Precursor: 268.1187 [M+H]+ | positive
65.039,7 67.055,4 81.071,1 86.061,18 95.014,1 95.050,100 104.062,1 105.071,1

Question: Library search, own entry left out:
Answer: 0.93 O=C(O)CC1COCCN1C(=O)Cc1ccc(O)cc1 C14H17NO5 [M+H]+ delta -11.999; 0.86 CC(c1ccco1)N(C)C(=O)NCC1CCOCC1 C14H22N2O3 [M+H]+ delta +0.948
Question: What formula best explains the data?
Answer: C13H17NO5
Question: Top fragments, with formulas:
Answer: 95.050 C6H7O+; 86.061 C4H8NO+; 65.039 C5H5+
Question: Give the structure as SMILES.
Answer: Cc1ccc(CCC(=O)N2CCOC(C(=O)O)C2)o1
Question: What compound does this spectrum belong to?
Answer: 4-[3-(5-methylfuran-2-yl)propanoyl]morpholine-2-carboxylic acid
Question: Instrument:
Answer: Bruker timsTOF Pro 2
Question: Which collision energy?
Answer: 60 eV
Question: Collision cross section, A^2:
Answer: 157.5
